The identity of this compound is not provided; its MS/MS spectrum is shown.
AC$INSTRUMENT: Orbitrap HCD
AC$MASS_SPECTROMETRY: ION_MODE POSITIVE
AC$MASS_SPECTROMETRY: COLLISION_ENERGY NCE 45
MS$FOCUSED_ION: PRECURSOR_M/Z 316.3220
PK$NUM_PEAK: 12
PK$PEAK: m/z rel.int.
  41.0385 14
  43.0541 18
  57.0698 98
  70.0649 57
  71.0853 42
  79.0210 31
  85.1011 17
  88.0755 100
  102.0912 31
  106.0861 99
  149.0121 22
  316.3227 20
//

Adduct [M+NH4]+ -> M = 316.3220 - 18.0338 = 298.2882 Da
At 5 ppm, C19H38O2 stands as the lone formula (error +3.3 ppm, RDBE 1).
Assign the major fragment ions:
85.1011 C6H13+, loss of C13H29NO2
71.0853 C5H11+, loss of C14H31NO2
57.0698 C4H9+, loss of C15H33NO2; butyl cation
43.0541 C3H7+, loss of C16H35NO2
41.0385 C3H5+, loss of C16H37NO2
Here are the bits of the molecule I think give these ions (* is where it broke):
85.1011 *CCCCCC
71.0853 *CCCCC
57.0698 *CCCC
These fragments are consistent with Nonadecanoic acid, C19H38O2 (CCCCCCCCCCCCCCCCCCC(=O)O).
Assigned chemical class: Lipids and lipid-like molecules > Fatty Acyls > Fatty acids and conjugates
Found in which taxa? Allium sativum, Allium cepa
